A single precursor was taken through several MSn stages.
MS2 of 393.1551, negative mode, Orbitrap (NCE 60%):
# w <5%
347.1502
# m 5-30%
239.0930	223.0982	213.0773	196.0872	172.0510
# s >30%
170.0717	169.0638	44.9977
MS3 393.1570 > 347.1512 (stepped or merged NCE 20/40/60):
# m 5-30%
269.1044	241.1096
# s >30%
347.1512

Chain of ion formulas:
C21H21N4O4- -(CH2O2)-> C20H19N4O2-
Which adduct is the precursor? [M+HCOO]-. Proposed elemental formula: C20H20N4O2. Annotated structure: CC(NC(=O)c1ccc(Nc2ncccn2)cc1)C(O)c1ccccc1.
